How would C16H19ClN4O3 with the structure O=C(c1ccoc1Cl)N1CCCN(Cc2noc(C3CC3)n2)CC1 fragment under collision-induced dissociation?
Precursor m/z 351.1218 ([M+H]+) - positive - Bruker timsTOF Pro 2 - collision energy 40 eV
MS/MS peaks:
BEGIN PEAKS
198.033 / 100
128.974 / 38
162.055 / 21
186.033 / 8
118.029 / 2
END PEAKS
Collision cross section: 177.7
